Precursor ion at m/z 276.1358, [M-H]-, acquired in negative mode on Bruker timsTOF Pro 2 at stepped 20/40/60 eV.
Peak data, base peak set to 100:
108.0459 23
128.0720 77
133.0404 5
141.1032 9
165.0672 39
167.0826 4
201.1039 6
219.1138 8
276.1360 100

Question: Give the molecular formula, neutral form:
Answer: C14H19N3O3
Question: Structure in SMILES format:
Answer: CNC(=O)C1CCCCN1C(=O)c1ccc(C)[nH]c1=O
Question: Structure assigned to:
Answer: N-methyl-1-(6-methyl-2-oxo-1,2-dihydropyridine-3-carbonyl)piperidine-2-carboxamide
